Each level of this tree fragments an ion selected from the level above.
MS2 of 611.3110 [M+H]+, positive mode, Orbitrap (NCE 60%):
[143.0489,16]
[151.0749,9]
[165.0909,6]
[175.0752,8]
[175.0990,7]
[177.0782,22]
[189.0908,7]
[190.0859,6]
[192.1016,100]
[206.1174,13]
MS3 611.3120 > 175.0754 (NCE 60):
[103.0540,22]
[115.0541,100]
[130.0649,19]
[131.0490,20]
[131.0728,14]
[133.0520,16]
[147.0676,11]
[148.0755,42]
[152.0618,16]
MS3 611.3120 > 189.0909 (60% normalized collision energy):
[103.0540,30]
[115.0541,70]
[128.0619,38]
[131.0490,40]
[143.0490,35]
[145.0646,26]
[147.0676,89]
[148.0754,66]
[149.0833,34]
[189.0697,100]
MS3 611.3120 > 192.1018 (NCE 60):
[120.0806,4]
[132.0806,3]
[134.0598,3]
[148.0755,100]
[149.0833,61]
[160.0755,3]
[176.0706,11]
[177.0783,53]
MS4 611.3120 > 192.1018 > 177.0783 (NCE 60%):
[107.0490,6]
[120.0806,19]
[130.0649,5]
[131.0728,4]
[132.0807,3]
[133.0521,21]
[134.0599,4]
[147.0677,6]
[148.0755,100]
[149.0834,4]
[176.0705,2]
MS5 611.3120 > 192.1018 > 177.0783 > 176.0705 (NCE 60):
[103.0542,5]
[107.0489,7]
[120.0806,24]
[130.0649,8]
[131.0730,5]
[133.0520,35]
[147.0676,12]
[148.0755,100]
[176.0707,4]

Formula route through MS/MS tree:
C37H43N2O6+ -(C26H32N2O4)-> C11H11O2+
C37H43N2O6+ -(C25H30N2O4)-> C12H13O2+
C37H43N2O6+ -(C26H29NO4)-> C11H14NO2+ -(CH3)-> C10H11NO2+ -(H)-> C10H10NO2+
FORMULA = C37H42N2O6
CLASS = Organoheterocyclic compounds > Isoquinolines and derivatives > Benzylisoquinolines
NAME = Daurisoline
SMILES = COc1cc2c(cc1O)C(Cc1ccc(O)c(Oc3ccc(CC4c5cc(OC)c(OC)cc5CCN4C)cc3)c1)N(C)CC2
REPORTED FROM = Menispermum dauricum, Huberantha nitidissima
